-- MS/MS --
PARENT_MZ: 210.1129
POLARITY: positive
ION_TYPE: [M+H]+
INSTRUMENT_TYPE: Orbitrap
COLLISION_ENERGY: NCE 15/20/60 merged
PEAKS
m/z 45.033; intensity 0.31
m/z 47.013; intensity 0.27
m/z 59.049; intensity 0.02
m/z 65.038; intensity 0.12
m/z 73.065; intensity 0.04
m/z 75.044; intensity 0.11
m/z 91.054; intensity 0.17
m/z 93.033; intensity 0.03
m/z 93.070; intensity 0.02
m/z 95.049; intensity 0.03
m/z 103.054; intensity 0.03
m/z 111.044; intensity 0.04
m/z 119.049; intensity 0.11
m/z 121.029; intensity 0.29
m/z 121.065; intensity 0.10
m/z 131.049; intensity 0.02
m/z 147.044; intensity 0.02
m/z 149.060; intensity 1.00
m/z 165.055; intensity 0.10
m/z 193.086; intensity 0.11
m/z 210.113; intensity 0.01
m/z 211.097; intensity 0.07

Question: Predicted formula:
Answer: C11H15NO3
Question: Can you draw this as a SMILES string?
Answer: CCOCCOc1ccccc1C(N)=O
Question: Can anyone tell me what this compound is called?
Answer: Etosalamide
